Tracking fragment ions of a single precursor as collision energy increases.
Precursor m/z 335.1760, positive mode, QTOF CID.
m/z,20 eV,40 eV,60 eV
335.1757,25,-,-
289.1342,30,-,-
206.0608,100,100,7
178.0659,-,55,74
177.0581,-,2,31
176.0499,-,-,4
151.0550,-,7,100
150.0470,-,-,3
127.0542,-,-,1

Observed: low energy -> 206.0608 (C14H8NO+) base peak; high energy -> 151.0550 (C12H7+) base peak.
{"adduct": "[M+H]+", "fragments": "289.1342 C19H17N2O+, 206.0608 C14H8NO+, 178.0659 C13H8N+, 177.0581 C13H7N+, 151.0550 C12H7+", "formula": "C21H22N2O2", "name": "2'-(4-ethoxypiperidine-1-carbonyl)-[1,1'-biphenyl]-2-carbonitrile", "smiles": "c1(-c2ccccc2C(=O)N2CCC(OCC)CC2)ccccc1C#N"}
